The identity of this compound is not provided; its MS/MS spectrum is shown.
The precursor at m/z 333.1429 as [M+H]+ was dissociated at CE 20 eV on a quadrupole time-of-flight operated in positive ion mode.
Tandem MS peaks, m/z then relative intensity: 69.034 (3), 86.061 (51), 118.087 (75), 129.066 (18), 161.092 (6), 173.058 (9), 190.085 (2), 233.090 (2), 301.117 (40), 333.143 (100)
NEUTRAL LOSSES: CH4O (methanol) to 301.117
FORMULA: C15H19F3N2O3
SMILES: COC1COCC1NC(=O)NC(C)(c1ccccc1)C(F)(F)F
